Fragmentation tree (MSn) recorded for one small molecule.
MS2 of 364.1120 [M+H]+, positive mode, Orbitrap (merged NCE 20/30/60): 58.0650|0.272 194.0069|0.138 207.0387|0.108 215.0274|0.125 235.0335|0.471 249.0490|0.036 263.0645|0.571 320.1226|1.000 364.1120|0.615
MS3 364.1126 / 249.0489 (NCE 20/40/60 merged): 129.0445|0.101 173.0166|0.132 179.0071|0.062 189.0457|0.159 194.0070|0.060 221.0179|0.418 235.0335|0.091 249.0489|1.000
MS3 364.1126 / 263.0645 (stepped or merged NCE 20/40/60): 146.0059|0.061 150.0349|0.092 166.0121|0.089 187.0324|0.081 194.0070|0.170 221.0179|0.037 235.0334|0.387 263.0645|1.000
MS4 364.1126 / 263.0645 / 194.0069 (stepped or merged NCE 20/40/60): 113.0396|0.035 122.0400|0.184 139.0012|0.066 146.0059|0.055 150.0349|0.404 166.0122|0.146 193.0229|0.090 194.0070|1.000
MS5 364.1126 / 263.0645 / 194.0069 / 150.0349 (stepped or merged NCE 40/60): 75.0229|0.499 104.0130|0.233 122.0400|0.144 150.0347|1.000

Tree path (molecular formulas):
C17H19FN3O3S+, minus C5H9NO2 gives C12H10FN2OS+
C17H19FN3O3S+, minus C4H7NO2 gives C13H12FN2OS+, minus C4H7N gives C9H5FNOS+, minus CS gives C8H5FNO+
{"formula": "C17H18FN3O3S", "class": "Organoheterocyclic compounds > Quinolines and derivatives > Quinoline carboxylic acids", "smiles": "CN1CCN(c2c(F)cc3c(=O)c(C(=O)O)cn4c3c2SCC4)CC1", "name": "Rufloxacin"}
